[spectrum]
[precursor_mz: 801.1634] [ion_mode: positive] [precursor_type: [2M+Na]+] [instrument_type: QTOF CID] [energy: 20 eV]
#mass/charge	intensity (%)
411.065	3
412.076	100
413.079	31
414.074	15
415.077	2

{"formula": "C18H19N3O3S2", "precursor_ion": "C36H38N6NaO6S4+", "rdbe": "11"}
